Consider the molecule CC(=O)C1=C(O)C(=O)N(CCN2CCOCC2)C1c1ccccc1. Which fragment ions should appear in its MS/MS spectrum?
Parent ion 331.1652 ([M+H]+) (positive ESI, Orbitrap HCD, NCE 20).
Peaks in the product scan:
mz,intensity,formula
114.0911,3,C6H12NO+
244.0968,15,C14H14NO3+
331.1649,100,C18H23N2O4+
